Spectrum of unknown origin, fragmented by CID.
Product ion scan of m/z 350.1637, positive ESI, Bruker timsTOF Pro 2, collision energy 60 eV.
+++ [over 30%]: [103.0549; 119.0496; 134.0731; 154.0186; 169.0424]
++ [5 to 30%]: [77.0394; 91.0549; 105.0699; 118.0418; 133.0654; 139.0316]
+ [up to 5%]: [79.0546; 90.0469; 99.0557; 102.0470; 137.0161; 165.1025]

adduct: [M+H]+
formula: C18H24ClN3O2
groups: methoxy, secondary amine, benzene ring, aryl chloride
smiles: COc1ccc(C(C)NC2CCC(Cc3nnc(C)o3)C2)cc1Cl
name: (1S,3R)-N-[1-(3-chloro-4-methoxyphenyl)ethyl]-3-[(5-methyl-1,3,4-oxadiazol-2-yl)methyl]cyclopentan-1-amine
